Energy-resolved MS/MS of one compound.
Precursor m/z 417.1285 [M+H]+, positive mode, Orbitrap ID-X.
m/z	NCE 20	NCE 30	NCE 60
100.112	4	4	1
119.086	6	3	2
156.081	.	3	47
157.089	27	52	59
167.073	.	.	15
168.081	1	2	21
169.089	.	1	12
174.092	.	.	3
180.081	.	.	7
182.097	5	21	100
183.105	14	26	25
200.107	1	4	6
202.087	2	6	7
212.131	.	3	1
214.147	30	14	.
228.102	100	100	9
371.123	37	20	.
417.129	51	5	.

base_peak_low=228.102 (C14H14NO2+); base_peak_high=182.097 (C13H12N+)
fragments: 371.123 C20H20FN2O2S+; 228.102 C14H14NO2+; 214.147 C14H18N2+; 182.097 C13H12N+; 168.081 C12H10N+; 157.089 C11H11N+; 156.081 C11H10N+
formula: C21H21FN2O4S
smiles: CN(C1CCc2c(CC(=O)O)c3ccccc3n2C1)S(=O)(=O)c1ccc(F)cc1
